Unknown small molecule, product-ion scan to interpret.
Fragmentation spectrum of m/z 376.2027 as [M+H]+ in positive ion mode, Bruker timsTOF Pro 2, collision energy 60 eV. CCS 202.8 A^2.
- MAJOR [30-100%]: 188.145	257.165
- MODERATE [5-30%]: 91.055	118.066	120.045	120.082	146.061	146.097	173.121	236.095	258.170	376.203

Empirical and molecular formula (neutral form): C23H25N3O2. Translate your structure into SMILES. C1CC(C)CCN(C(=O)c2ccc(-n3c(C)nc4ccccc4c3=O)cc2)C1.
